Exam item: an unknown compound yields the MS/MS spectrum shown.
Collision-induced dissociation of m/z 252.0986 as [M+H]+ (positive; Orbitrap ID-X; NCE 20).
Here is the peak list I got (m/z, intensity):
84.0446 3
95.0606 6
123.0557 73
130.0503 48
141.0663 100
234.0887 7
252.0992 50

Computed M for [M+H]+: 252.0986 - 1.0073 = 251.0913
A 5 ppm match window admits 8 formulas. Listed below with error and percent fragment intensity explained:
C8H14FN3O5 -1.7 ppm, 69%
C11H13N3O4 +2.9 ppm, 97%
C9H15F2N3OS +3.7 ppm, 55%
C9H18NO5P -3.7 ppm, 21%
Assigned: C11H13N3O4; ppm error +2.9; rings + double bonds 7.
Main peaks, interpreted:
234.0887 C11H12N3O3+, loss of water (H2O)
141.0663 C6H9N2O2+, loss of C5H5NO2
130.0503 C5H8NO3+, loss of C6H6N2O
123.0557 C6H7N2O+, loss of C5H7NO3
95.0606 C5H7N2+, loss of C6H7NO4
Structure: C(=O)(OCc1n[nH]c(C)cc1=O)C1CNC(=O)C1 (C11H13N3O4).
